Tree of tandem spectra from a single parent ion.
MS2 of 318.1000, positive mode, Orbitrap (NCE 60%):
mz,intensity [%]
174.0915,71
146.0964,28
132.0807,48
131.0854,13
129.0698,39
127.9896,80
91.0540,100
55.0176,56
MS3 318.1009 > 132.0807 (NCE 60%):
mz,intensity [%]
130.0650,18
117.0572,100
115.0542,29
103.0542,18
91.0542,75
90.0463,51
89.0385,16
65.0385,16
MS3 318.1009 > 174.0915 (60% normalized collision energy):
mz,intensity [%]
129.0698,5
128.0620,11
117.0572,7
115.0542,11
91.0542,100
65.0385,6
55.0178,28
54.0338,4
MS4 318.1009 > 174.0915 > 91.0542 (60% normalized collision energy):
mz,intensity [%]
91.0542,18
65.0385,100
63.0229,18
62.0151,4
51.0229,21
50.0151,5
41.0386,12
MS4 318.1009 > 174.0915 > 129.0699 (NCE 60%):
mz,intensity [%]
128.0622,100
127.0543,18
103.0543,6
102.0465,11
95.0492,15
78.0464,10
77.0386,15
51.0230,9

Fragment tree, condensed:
C16H17ClN3O2+ -(C7H7ClN2O2)-> C9H10N+
C16H17ClN3O2+ -(C5H5ClN2O)-> C11H12NO+ -(C4H5NO)-> C7H7+
C16H17ClN3O2+ -(C5H5ClN2O)-> C11H12NO+ -(CH3NO)-> C10H9+
What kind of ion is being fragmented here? [M+H]+. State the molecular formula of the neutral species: C16H16ClN3O2. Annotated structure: C(=O)(NC1CCC(=O)NC1c1ccccc1)c1cc(Cl)c[nH]1.
